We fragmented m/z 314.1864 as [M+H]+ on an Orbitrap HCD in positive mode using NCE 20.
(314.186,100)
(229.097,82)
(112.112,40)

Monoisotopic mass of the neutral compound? 313.1790. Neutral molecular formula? C18H23N3O2. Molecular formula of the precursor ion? C18H24N3O2+. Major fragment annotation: 229.097 C13H13N2O2+, 112.112 C7H14N+. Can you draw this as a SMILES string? N1(CCn2cnc(-c3ccc(OC)cc3)cc2=O)CCCCC1.
